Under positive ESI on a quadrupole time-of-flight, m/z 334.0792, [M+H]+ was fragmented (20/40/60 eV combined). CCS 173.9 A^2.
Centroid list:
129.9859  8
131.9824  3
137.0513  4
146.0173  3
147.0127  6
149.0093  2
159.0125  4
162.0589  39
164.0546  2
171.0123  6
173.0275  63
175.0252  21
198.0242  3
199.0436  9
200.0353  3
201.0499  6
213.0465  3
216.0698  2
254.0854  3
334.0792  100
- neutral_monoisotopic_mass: 333.0714
- PRECURSOR_FORMULA: C13H18ClFN3O2S+
- Write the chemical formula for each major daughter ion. 199.0436 C9H9ClFN2+; 173.0275 C7H7ClFN2+; 171.0123 C7H5ClFN2+; 162.0589 C6H12NO2S+; 129.9859 C5H2ClFN+
- Fragment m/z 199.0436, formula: C9H9ClFN2+
- Which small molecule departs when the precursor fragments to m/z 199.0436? C4H9NO2S
- Give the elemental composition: C13H17ClFN3O2S
- Double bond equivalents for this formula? 6
- Functional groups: sulfone; tertiary amine; pyridine; piperazine; aryl fluoride; aryl chloride
- In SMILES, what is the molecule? O=S1(=O)CCC(N2CCN(c3ncc(Cl)cc3F)CC2)C1
